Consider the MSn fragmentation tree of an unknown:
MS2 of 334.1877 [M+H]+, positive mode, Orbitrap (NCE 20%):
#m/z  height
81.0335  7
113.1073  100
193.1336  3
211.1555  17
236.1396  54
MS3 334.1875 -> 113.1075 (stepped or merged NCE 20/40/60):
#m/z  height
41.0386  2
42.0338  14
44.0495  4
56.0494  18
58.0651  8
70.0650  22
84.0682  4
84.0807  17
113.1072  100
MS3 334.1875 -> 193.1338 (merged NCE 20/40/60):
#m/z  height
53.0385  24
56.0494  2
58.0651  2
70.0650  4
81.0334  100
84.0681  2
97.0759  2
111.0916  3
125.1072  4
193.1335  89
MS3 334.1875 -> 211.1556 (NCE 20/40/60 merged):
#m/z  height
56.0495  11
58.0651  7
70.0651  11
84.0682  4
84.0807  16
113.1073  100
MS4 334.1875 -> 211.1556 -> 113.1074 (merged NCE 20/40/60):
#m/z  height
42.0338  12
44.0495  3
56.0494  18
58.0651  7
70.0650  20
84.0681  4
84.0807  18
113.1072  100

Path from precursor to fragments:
C16H24N5O3+ -(C10H11N3O3)-> C6H13N2+
C16H24N5O3+ -(C6H5NO2)-> C10H19N4O+ -(C4H6N2O)-> C6H13N2+
{"formula": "C16H23N5O3", "smiles": "CCc1noc(C(C)N2CCN(C(=O)NCc3ccco3)CC2)n1"}
